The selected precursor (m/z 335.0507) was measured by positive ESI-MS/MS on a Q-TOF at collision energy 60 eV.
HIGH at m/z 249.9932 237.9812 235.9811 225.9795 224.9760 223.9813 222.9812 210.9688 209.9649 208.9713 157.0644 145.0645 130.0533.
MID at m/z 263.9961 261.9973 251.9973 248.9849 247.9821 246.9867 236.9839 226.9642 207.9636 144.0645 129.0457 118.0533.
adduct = [M+H]+
formula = C14H15BrN4O
groups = amide, aniline nitrogen, pyridine, piperidine, aryl bromide
smiles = NC(=O)C1CCCN(c2ccnc3cc(Br)cnc23)C1
